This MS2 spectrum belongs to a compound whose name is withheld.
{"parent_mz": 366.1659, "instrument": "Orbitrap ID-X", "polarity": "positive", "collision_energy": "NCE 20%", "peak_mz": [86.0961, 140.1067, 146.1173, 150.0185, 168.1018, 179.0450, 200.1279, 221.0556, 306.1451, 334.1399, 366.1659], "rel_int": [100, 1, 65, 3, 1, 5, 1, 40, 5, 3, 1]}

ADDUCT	[M+H]+
PRECURSOR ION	C17H24N3O6+
FORMULA	C17H23N3O6
RDBE	8
SMILES	c1cc(C(=O)NCCC(=O)NC(CC(C)C)C(=O)OC)ccc1[N+](=O)[O-]
